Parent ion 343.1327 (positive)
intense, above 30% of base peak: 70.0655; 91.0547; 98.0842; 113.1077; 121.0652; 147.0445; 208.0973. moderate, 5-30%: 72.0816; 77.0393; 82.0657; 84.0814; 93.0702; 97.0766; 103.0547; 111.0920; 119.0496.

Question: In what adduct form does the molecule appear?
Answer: [M+H]+
Question: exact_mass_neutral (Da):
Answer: 342.1249
Question: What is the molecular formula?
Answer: C15H22N2O5S
Question: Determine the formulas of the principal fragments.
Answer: 208.0973 C11H14NO3+, 147.0445 C9H7O2+, 121.0652 C8H9O+, 113.1077 C6H13N2+, 98.0842 C5H10N2+, 91.0547 C7H7+, 84.0814 C5H10N+, 70.0655 C4H8N+
Question: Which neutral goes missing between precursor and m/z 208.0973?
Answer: C4H9NO2S
Question: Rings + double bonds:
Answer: 6
Question: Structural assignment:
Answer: CC1CN(CCOc2cccc(C(=O)O)c2)CCN1S(C)(=O)=O
Question: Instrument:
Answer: Bruker timsTOF Pro 2
Question: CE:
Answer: 60 eV
Question: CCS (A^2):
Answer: 181.3
